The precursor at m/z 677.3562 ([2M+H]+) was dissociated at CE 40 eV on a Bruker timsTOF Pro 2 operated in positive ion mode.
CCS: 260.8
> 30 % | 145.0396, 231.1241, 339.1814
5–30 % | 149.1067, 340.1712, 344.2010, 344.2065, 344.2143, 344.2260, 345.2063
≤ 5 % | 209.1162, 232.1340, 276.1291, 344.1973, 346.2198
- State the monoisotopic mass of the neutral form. 338.1743
- Looking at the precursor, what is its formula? C38H45N8O4+
- Label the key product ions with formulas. 339.1814 C19H23N4O2+; 231.1241 C12H15N4O+; 149.1067 C9H13N2+; 145.0396 C8H5N2O+
- What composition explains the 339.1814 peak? C19H23N4O2+
- Formula: C19H22N4O2
- how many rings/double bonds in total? 11
- Which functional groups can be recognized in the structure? amide; benzene ring; piperazine; imidazole
- Identified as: 1-[4-(1H-1,3-benzodiazole-5-carbonyl)piperazin-1-yl]-2-(cyclopent-2-en-1-yl)ethan-1-one
- Resolved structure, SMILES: O=C(CC1C=CCC1)N1CCN(C(=O)c2ccc3[nH]cnc3c2)CC1
